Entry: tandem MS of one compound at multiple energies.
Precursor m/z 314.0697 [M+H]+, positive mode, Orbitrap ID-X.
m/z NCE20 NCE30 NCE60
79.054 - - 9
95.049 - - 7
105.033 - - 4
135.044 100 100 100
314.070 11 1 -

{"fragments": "135.044 C8H7O2+", "formula": "C16H12ClN3O2", "name": "MBCQ", "smiles": "Clc1ccc2ncnc(NCc3ccc4c(c3)OCO4)c2c1"}
